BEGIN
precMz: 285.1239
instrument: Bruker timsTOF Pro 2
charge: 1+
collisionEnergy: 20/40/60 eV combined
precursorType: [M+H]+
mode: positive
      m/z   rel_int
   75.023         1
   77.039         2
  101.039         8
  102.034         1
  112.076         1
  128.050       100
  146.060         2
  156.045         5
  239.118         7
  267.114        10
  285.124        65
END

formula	C16H16N2O3
smiles	O=C(O)C1CCN(C(=O)c2nccc3ccccc23)CC1
